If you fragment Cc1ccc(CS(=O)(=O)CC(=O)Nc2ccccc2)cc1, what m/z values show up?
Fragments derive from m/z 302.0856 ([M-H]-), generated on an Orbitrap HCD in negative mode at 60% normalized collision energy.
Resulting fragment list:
s >30% | 63.962 [O2S-]
m 5-30% | 60.975 [CHOS-], 77.977 [CH2O2S-], 79.957 [O3S-], 103.957 [C2O3S-], 132.045
w <5% | 59.967 [COS-], 92.050 [C6H6N-]
